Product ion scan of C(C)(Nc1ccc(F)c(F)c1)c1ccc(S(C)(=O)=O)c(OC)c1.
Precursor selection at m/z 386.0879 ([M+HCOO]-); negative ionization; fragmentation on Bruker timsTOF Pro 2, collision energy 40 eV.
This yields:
High, >30%	310.0359 [C14H10F2NO3S-], 185.0272, 170.0043, 154.0466 [C8H6F2N-]
Mid, 5-30%	325.0578, 246.0740 [C14H10F2NO-]
Low, <5%	324.0501 [C15H12F2NO3S-], 247.0461, 246.0691, 231.0495, 128.0333 [C6H4F2N-], 113.0219 [C6H3F2-]
CCS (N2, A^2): 186.1
